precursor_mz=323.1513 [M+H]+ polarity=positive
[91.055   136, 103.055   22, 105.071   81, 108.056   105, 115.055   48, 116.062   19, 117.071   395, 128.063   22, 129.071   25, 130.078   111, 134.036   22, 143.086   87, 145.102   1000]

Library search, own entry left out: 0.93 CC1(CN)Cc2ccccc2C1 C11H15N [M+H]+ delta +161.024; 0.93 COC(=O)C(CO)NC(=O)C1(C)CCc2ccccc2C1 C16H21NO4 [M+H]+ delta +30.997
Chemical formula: C18H18N4O2
Propose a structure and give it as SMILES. NC(=O)c1c[nH]c(-c2noc(C3CCc4ccccc4CC3)n2)c1
Instrument: Bruker timsTOF Pro 2
Energy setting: 40 eV
CCS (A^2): 192.1
